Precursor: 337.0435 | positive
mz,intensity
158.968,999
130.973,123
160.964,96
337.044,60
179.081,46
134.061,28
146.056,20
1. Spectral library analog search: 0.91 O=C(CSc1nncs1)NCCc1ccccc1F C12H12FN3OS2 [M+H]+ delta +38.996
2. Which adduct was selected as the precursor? [M+H]+
3. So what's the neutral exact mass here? 336.0351
4. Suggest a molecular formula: C13H12N4O3S2
5. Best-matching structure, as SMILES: NC(=O)C1CN(C(=O)CSc2nncs2)c2ccccc2O1
6. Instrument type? Bruker timsTOF Pro 2
7. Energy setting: stepped 20/40/60 eV
8. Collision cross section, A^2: 167.9
